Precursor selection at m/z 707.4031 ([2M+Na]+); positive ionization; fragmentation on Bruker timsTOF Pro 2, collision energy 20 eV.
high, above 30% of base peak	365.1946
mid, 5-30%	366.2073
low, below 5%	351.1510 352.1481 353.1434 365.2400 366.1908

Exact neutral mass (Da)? 342.2056
Proposed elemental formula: C19H26N4O2
What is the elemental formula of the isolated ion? C38H52N8NaO4+
